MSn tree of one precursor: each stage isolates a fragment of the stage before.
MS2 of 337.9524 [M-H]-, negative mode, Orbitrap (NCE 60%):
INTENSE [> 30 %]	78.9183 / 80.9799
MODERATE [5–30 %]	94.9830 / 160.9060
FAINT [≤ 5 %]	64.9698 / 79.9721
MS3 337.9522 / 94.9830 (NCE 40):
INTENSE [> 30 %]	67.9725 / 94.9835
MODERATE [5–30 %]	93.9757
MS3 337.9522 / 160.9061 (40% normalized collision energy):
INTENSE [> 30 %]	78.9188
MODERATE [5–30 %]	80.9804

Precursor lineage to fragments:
C10H13BrNO3S2-, minus C6H12BrO3S gives C4HNS-
C10H13BrNO3S2-, minus C6H11NO3S gives C4H2BrS-
- Formula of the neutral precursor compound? C10H14BrNO3S2
- Write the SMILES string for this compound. O=S(=O)(NCC1CCOCC1)c1ccc(Br)s1
